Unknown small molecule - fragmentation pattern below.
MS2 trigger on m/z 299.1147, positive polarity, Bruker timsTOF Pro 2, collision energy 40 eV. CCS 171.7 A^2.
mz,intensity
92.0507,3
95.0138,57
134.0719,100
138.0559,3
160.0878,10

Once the [M+H]+ adduct is accounted for, M = 299.1147 - 1.0073 = 298.1074 Da.
37 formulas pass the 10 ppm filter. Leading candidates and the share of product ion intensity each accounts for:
C12H15FN4O4 -1.0 ppm, 100%
C13H19N2O4P -2.8 ppm, 100%
C15H14N4O3 +2.8 ppm, 100%
C14H19ClN2O3 -3.3 ppm, 100%
C9H16F2N4O5 -4.9 ppm, 100%
Tied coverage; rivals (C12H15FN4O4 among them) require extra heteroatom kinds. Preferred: C15H14N4O3, +2.8 ppm, RDBE 11.
Given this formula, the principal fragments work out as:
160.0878 C9H10N3+, loss of C6H5NO3
138.0559 C7H8NO2+, loss of C8H7N3O
134.0719 C7H8N3+, loss of C8H7NO3
95.0138 C5H3O2+, loss of C10H12N4O
92.0507 C6H6N+, loss of C9H9N3O3
Bond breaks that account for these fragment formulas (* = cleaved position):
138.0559 *C(C)NC(=O)c1ccoc1
134.0719 *Nc1nc2ccccc2[nH]1
95.0138 *C(=O)c1ccoc1
The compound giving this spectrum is N-(1H-1,3-benzodiazol-2-yl)-2-[(furan-3-yl)formamido]propanamide, C15H14N4O3, SMILES CC(NC(=O)c1ccoc1)C(=O)Nc1nc2ccccc2[nH]1.
